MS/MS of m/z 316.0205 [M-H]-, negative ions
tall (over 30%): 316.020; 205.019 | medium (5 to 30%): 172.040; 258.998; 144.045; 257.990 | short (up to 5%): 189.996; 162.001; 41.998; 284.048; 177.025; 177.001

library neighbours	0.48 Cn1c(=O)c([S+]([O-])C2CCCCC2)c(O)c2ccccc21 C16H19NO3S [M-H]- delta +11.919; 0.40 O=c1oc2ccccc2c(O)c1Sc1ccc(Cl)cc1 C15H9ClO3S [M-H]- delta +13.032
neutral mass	317.0277
formula	C16H12ClNO2S
diagnostic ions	41.998 = cyanate
smiles	Cn1c(=O)c(Sc2ccc(Cl)cc2)c(O)c2ccccc21
instrument	Orbitrap ID-X
collision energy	stepped or merged NCE 20/45/60
